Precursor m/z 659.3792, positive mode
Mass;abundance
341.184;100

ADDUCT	[2M+Na]+
FORMULA	C18H26N2O3
PRECURSOR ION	C36H52N4NaO6+
FRAGMENTS	341.184 C18H26N2NaO3+
INSTRUMENT	Bruker timsTOF Pro 2
COLLISION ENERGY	stepped 20/40/60 eV
CCS	256.9
